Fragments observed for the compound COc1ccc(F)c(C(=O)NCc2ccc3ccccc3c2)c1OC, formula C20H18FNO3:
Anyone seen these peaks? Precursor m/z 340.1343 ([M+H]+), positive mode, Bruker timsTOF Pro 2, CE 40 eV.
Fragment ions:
```text
  ion 115.0545: 6
  ion 141.0705: 100
  ion 183.0458: 8
```
Collision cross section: 180.4
